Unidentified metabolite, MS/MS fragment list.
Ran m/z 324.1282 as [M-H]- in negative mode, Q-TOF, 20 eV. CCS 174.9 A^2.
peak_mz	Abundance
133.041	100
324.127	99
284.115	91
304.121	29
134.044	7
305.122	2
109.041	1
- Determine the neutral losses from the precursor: FH (hydrogen fluoride) to 304.121
- Best-fit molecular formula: C14H17F2N5O2
- Top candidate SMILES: CN(Cc1cnn(C)c1)C(=O)Nc1cccc(OCC(F)F)n1
